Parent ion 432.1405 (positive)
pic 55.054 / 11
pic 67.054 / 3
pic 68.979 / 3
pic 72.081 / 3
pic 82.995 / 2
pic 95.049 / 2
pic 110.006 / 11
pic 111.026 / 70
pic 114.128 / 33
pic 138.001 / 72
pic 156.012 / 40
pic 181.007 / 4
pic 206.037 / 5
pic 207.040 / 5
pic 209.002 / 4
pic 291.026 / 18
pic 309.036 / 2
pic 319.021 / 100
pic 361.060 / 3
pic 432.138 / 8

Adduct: [M]+. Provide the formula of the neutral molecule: C21H26N3O3S2+. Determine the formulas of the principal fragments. 319.021 C14H11N2O3S2+, 156.012 C6H6NO2S+, 138.001 C6H4NOS+, 114.128 C7H16N+, 111.026 C6H7S+. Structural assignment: CCC1CCCCN1C(=O)C[N+]1=C2C=CSC2C(=O)N(CCc2cccs2)C1=O. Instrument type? Orbitrap ID-X, MSn scans merged into one pseudo-MS2. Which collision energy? merged NCE 15/20/40/60.
